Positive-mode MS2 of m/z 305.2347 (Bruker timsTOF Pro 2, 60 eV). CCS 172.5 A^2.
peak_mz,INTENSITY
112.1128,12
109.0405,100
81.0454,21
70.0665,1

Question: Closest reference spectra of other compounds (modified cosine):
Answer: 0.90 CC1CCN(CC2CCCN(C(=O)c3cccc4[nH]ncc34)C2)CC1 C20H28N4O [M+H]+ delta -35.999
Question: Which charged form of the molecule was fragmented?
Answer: [M+H]+
Question: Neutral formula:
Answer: C17H28N4O
Question: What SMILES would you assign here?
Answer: CC1CCN(CC2CCCN(C(=O)c3cncn3C)C2)CC1
